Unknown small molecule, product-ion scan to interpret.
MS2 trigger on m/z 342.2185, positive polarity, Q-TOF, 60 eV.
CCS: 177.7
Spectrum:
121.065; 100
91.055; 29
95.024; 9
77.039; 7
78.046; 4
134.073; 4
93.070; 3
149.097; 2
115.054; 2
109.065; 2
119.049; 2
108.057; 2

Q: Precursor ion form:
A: [M+H]+
Q: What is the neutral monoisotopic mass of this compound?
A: 341.2103
Q: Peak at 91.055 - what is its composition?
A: C7H7+
Q: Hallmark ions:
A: 121.065 = methoxybenzyl; 91.055 = benzyl/tropylium; 77.039 = phenyl
Q: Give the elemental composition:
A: C20H27N3O2
Q: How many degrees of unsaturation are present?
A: 9
Q: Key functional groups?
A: amide; methoxy; benzene ring; pyrazole
Q: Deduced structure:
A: C1(n2nccc2C(=O)N(C)C(C)Cc2ccc(OC)cc2)CCCC1
